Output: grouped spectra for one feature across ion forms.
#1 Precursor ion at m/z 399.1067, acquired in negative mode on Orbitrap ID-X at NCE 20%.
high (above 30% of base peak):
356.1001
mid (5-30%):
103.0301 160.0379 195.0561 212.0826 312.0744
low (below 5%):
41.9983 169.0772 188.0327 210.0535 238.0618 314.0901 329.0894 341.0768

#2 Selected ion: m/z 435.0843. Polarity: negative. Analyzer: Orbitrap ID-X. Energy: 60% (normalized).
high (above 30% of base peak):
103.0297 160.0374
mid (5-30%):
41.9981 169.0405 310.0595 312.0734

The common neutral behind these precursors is 400.1140 from 399.1067 as [M-H]-; 400.1149 from 435.0843 as [M+Cl]-.
FORMULA	C20H15F3N4O2
FRAGMENTS	from the [M-H]- precursor, 356.1001 C19H13F3N3O-; 312.0744 C17H9F3N3-; 195.0561 C12H7N2O-; 160.0379 C7H5F3N-; 103.0301 C6H3N2-
CLASS	Trifluoromethylbenzenes
SMILES	CC(=O)C1=C(C)N(c2cccc(C(F)(F)F)c2)C(=O)NC1c1ccc(C#N)nc1
